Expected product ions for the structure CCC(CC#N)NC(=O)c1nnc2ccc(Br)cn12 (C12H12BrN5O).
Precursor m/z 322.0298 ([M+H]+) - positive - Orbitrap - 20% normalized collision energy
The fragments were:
M/Z  RA  assignment
197.9661  0.28  C6H5BrN3+
240.9722  0.06  C7H6BrN4O+
281.0034  0.32  C10H10BrN4O+
322.0298  1.00  C12H13BrN5O+
